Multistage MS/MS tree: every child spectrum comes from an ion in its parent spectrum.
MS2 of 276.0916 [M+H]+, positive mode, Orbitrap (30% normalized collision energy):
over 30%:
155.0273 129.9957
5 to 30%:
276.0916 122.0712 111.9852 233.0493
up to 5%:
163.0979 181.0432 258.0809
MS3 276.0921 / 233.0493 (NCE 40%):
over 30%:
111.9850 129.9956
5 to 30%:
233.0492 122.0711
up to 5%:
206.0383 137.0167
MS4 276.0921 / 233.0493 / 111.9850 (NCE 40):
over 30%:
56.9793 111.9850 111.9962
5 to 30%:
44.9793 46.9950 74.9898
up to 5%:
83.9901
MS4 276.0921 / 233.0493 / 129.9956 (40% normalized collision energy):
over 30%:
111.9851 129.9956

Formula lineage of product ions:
C12H14N5OS+, minus C2H5N gives C10H9N4OS+, minus C6H7N3 gives C4H2NOS+
FORMULA: C12H13N5OS
SMILES: O=C(c1cscn1)N1CCN(c2ncccn2)CC1
